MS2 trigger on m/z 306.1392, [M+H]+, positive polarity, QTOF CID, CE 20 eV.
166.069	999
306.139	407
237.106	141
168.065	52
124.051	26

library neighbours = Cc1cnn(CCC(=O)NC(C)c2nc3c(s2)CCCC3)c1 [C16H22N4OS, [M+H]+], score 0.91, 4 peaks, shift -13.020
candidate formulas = C14H25ClNO2P (+2.6 ppm), C14H19N5OS (+2.9 ppm), C16H20ClN3O (+8.0 ppm); 27 CHNOPSFCl formulas within 10 ppm
formula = C14H19N5OS
precursor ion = C14H20N5OS+
fragments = 237.106 C12H17N2OS+; 166.069 C9H12NS+
rdbe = 8
smiles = s1c(C(C)NC(=O)CCn2cncn2)nc2c1CCCC2
